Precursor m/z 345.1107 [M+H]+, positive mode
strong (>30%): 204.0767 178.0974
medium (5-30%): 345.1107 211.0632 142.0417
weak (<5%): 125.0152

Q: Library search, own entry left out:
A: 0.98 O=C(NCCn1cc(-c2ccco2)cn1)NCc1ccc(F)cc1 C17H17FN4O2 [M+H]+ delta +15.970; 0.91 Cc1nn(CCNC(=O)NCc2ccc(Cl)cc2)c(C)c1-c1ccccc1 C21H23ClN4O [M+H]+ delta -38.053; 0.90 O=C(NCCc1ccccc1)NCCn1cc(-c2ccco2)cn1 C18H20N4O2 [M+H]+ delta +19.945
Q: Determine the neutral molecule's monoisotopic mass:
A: 344.1040
Q: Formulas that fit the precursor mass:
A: C14H21Cl2F3N2 (+0.1 ppm), C17H17ClN4O2 (-1.7 ppm), C14H26ClFO2S2 (-3.6 ppm), C10H13F5N6O2 (+4.1 ppm), C18H20N2OS2 (+5.0 ppm); 47 CHNOPSFCl formulas within 5 ppm
Q: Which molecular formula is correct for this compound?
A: C17H17ClN4O2
Q: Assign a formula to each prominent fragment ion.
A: 211.0632 C10H12ClN2O+, 204.0767 C10H10N3O2+, 178.0974 C9H12N3O+
Q: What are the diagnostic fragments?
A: 125.0152 = chlorobenzyl
Q: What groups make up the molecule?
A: urea; benzene ring; furan; pyrazole; aryl chloride
Q: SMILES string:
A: C(Cn1cc(-c2ccoc2)cn1)NC(=O)NCc1ccc(Cl)cc1
Q: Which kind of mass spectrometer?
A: Orbitrap ID-X
Q: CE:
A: NCE 15
